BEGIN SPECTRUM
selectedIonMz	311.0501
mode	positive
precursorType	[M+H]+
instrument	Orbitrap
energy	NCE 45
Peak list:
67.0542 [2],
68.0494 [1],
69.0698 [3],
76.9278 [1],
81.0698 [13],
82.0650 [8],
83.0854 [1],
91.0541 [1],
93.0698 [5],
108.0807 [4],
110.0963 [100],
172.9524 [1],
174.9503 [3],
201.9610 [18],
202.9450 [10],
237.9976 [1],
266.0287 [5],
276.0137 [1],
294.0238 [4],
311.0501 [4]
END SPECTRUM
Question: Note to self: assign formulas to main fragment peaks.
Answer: 266.0287 C11H13BrN3+, 201.9610 C5H5BrN3O+, 110.0963 C7H12N+, 82.0650 C5H8N+, 81.0698 C6H9+
Question: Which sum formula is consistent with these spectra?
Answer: C12H15BrN4O
Question: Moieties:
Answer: amide, secondary amine, pyrrolidine, pyrimidine, aryl bromide
Question: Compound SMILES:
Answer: O=C(NC12CCCC1NCC2)c1ncc(Br)cn1
